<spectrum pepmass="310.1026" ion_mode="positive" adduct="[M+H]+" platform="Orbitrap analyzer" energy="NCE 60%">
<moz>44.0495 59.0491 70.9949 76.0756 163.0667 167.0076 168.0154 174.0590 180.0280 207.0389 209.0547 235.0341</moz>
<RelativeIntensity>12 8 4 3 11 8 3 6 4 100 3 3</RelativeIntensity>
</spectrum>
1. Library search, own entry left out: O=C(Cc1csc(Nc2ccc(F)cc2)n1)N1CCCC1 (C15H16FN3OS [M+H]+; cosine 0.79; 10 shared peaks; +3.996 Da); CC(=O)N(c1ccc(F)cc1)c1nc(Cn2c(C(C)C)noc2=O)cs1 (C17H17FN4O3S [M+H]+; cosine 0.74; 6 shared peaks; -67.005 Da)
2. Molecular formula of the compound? C14H16FN3O2S
3. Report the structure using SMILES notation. COCCNC(=O)Cc1csc(Nc2ccc(F)cc2)n1
